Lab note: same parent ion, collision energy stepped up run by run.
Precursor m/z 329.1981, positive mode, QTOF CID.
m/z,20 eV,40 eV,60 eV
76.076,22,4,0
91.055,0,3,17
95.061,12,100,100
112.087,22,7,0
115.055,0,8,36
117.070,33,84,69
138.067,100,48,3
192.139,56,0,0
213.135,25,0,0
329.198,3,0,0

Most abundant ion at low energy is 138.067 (C6H8N3O+); at high energy it is 95.061 (C5H7N2+).
Adduct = [M+H]+
Formula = C18H24N4O2
Smiles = Cn1ccnc1CNC(=O)N(CCCO)C1CCc2ccccc21
